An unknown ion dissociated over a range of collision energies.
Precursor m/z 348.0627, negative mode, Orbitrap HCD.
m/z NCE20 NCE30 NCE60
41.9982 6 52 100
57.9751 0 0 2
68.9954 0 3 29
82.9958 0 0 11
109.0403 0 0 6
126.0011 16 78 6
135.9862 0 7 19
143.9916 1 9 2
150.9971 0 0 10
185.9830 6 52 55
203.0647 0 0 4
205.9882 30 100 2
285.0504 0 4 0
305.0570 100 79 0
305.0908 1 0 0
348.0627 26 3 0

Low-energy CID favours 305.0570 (C12H12F3N2O2S-), whereas high-energy CID favours 41.9982 (CNO-).
1. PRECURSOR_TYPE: [M-H]-
2. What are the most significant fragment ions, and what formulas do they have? 305.0570 C12H12F3N2O2S-, 185.9830 C7H2F2NOS-, 135.9862 C6H2NOS-, 82.9958 C4H3S-, 68.9954 CF3-, 41.9982 CNO-
3. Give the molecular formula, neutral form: C13H14F3N3O3S
4. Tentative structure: CC(C)CN1C(=O)NC(NC(=O)c2cccs2)(C(F)(F)F)C1=O
